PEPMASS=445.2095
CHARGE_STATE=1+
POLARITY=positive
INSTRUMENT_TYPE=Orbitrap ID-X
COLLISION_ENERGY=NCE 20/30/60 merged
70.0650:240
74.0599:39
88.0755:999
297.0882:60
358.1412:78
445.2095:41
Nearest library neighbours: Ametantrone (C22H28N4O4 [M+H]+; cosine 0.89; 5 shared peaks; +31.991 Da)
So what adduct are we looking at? [M+H]+
Formula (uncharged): C22H28N4O6
Any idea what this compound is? mitoxantrone
Structure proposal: O=C1c2c(O)ccc(O)c2C(=O)c2c(NCCNCCO)ccc(NCCNCCO)c21
